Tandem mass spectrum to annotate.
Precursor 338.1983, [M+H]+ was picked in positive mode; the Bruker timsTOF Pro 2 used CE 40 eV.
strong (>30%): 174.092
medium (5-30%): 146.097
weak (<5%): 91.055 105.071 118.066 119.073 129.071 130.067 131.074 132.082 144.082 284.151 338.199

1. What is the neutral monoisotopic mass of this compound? 337.1903
2. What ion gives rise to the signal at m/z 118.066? C8H8N+
3. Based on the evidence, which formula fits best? C19H23N5O
4. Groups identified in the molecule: lactam; benzene ring; pyrimidine
5. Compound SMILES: O=C1CCCN1c1cccc(CNc2cc(NCC3CC3)ncn2)c1
